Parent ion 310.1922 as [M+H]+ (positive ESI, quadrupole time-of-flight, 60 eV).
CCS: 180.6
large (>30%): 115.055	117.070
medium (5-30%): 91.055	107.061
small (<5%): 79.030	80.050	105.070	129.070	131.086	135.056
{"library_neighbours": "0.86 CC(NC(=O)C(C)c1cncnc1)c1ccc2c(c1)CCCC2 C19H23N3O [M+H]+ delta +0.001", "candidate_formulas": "C16H24FN3O2 (-1.1 ppm), C19H23N3O (+2.6 ppm), C17H28NO2P (-2.7 ppm), C15H29ClFNO2 (-7.0 ppm); 15 CHNOPSFCl formulas within 10 ppm", "formula": "C19H23N3O", "fragments": "135.056 C7H7N2O+, 129.070 C10H9+, 117.070 C9H9+, 115.055 C9H7+, 107.061 C6H7N2+, 91.055 C7H7+", "groups": "amide; benzene ring", "smiles": "CC1CCCc2ccccc2C1NC(=O)CCc1cnccn1", "name": "N-{6-methyl-6,7,8,9-tetrahydro-5H-benzo[7]annulen-5-yl}-3-(pyrazin-2-yl)propanamide"}
